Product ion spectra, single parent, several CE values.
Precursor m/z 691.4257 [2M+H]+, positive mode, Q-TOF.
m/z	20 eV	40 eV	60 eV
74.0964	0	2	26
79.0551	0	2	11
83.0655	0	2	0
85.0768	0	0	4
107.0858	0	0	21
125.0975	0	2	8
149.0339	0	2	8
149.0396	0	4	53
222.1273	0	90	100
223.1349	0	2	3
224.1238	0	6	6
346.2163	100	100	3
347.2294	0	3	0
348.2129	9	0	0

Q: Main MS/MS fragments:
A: 222.1273 C8H20N3O2S+, 107.0858 C8H11+, 79.0551 C6H7+, 74.0964 C4H12N+
Q: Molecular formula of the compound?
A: C16H31N3O3S
Q: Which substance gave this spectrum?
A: 4-(3-cyclopentylpropanoyl)-N,N-diethylpiperazine-1-sulfonamide
Q: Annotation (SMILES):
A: CCN(CC)S(=O)(=O)N1CCN(C(=O)CCC2CCCC2)CC1
